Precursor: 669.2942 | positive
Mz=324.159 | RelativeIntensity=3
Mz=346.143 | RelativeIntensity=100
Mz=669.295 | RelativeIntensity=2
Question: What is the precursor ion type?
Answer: [2M+Na]+
Question: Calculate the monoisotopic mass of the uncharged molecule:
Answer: 323.1521
Question: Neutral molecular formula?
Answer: C20H21NO3
Question: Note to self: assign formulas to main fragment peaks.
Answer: 346.143 C20H21NNaO3+
Question: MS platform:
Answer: Bruker timsTOF Pro 2
Question: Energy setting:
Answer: 20 eV
Question: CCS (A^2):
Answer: 239.1
